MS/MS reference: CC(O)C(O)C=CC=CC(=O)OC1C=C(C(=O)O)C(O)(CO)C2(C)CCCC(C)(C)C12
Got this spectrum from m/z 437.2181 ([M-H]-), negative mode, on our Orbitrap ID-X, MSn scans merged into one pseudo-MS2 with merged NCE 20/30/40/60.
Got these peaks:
65.0395:40[C5H5-] 81.0344:51[C5H5O-] 83.0501:628[C5H7O-] 145.0658:35 147.0814:184 171.0661:427[C8H11O4-] 175.1126:133[C12H15O-] 188.1203:80[C13H16O-] 201.1279:105[C14H17O-] 203.1073:181[C13H15O2-] 203.1434:611[C14H19O-] 205.1227:113[C13H17O2-] 207.1383:336[C13H19O2-] 221.1539:247[C14H21O2-] 265.1430:999[C15H21O4-] 437.2164:85[C23H33O8-]
